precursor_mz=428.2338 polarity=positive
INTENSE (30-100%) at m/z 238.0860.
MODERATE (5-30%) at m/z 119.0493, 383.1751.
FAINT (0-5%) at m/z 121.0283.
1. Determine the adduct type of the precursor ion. [M+H]+
2. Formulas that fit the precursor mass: C20H34F4NO2P (+0.5 ppm), C27H29N3O2 (+1.3 ppm), C15H32F2N7O3P (-1.7 ppm), C21H31F2N3O4 (-4.1 ppm); 42 CHNOPSFCl formulas within 5 ppm
3. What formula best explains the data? C27H29N3O2
4. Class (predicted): Benzenoids > Benzene and substituted derivatives > Anilides
5. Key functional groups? amide; tertiary amine; benzene ring
6. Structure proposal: Cc1ccccc1C(=O)Nc1ccc(C(=O)N2CCCC(N(C)C)c3ccccc32)cc1
7. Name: Mozavaptan
8. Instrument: Orbitrap ID-X
9. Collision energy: NCE 30
